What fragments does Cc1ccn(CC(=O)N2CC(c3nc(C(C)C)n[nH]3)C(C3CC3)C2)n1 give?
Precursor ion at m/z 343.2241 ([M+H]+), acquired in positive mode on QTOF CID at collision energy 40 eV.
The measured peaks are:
(95.0606 : 100) (C5H7N2+); (110.0972 : 8) (C7H12N+); (112.0873 : 19) (C5H10N3+); (122.0969 : 13) (C8H12N+); (123.0558 : 36) (C6H7N2O+); (138.1031 : 12) (C7H12N3+); (150.1032 : 11) (C8H12N3+); (178.1348 : 6) (C10H16N3+); (190.1344 : 9) (C11H16N3+); (191.1317 : 6) (C10H15N4+); (192.1501 : 79) (C11H18N3+); (204.1503 : 9) (C12H18N3+); (219.1605 : 4) (C12H19N4+); (221.1769 : 56) (C12H21N4+); (233.1769 : 24) (C13H21N4+); (261.1717 : 14) (C14H21N4O+); (343.2237 : 4) (C18H27N6O+)
CCS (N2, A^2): 186.5
